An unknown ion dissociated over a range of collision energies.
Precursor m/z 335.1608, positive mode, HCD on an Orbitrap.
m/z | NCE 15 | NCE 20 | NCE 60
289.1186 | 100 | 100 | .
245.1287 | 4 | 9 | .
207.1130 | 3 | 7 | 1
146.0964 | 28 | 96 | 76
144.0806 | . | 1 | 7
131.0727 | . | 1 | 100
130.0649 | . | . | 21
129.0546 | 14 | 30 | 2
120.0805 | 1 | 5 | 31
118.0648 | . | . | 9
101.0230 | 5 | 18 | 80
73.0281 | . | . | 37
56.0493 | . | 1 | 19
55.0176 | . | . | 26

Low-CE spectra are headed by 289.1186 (C15H17N2O4+); high-CE spectra are headed by 131.0727 (C9H9N+).
ADDUCT: [M+H]+
FRAGMENTS: 289.1186 C15H17N2O4+, 146.0964 C10H12N+, 131.0727 C9H9N+, 130.0649 C9H8N+, 129.0546 C6H9O3+, 120.0805 C8H10N+, 101.0230 C4H5O3+, 73.0281 C3H5O2+
FORMULA: C17H22N2O5
SMILES: C(CC(=O)OCC)C(=O)NCC1CN(c2ccc(C)cc2)C(=O)O1
